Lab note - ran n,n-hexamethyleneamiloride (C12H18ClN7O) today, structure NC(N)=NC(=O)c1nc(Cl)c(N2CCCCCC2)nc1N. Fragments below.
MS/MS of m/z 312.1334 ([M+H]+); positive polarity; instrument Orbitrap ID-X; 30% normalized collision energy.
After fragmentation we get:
S (30-100%): 253.0854 [C11H14ClN4O+] 271.0961 | M (5-30%): 183.0684 227.1062 [C10H16ClN4+] 312.1342 [C12H19ClN7O+]
